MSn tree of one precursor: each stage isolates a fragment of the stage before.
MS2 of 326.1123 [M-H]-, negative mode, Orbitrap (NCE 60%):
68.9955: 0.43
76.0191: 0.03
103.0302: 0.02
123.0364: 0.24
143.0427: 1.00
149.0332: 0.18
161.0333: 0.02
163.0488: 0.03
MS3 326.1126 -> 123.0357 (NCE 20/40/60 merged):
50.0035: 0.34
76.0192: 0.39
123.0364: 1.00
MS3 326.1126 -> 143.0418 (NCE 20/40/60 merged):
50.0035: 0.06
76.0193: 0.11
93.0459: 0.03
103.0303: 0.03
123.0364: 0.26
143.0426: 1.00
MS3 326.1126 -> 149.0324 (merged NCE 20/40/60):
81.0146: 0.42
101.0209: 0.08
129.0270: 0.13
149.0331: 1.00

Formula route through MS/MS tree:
C15H15F3N3O2- -(C9H11F2NO2)-> C6H4FN2-
C15H15F3N3O2- -(C9H10FNO2)-> C6H5F2N2-
C15H15F3N3O2- -(C10H11NO2)-> C5H4F3N2-
{"formula": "C15H16F3N3O2", "smiles": "COc1ccc(CNC(=O)Cn2nc(C(F)(F)F)cc2C)cc1"}
